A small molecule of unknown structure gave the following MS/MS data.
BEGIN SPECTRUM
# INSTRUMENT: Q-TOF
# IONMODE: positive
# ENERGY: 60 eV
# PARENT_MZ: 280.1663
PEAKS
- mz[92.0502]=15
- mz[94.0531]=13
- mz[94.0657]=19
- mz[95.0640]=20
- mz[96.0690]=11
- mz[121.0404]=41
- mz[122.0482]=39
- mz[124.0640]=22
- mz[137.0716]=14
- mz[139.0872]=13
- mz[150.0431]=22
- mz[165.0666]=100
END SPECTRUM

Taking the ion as [M+H]+, the neutral mass is 280.1663 - 1.0073 = 279.1590 Da.
For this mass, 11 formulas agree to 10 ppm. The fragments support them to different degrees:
C14H21N3O3 +2.6 ppm, 94%
C12H23F2N3S +3.4 ppm, 19%
C9H22ClN7O +5.7 ppm, 47%
C8H22N7O2P +6.3 ppm, 42%
Formula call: C14H21N3O3 | +2.6 ppm | RDBE 6
Going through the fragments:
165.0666 C8H9N2O2+, loss of C6H13NO
150.0431 C7H6N2O2+, loss of C7H16NO
124.0640 C6H8N2O+, loss of C8H14NO2
122.0482 C6H6N2O+, loss of C8H16NO2
121.0404 C6H5N2O+, loss of C8H17NO2
Fragment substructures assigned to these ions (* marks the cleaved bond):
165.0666 *C(=O)Nc1cn(C)c(=O)cc1C
Everything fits C(=O)(Nc1cn(C)c(=O)cc1C)NC(C)C1CCCO1, a C14H21N3O3 molecule.
